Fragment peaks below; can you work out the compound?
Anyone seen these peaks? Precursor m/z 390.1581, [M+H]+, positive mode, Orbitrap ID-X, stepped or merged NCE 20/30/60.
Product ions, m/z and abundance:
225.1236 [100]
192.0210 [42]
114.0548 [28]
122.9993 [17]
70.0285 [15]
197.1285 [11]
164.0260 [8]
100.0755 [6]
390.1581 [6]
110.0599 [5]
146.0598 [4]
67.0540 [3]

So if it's [M+H]+, the molecule itself is 390.1581 - 1.0073 = 389.1508 Da.
Taking C20H24ClN3O3 from the 49 candidates at 5 ppm (+0.5 ppm error, RDBE 10).
Fragments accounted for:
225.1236 C11H17N2O3+, loss of C9H8ClN
197.1285 C10H17N2O2+, loss of C10H8ClNO
192.0210 C10H7ClNO+, loss of C10H18N2O2
114.0548 C5H8NO2+, loss of C15H17ClN2O
70.0285 C3H4NO+, loss of C17H21ClN2O2
We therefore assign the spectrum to C1CN(C(=O)C2CCCN(C(=O)c3c(Cl)c4ccccc4n3C)C2)CCO1, a compound of formula C20H24ClN3O3.
